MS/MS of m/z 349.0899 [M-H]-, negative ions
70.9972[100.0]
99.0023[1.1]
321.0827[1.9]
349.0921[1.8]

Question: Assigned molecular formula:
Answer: C16H19ClN4OS
Question: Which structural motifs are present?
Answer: amide; tertiary amine; benzene ring; piperidine; aryl chloride
Question: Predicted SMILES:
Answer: Cc1nnsc1C(=O)NC1CCN(Cc2ccc(Cl)cc2)CC1
Question: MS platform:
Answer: Bruker timsTOF Pro 2
Question: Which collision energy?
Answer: 20 eV
Question: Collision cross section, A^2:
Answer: 190.5
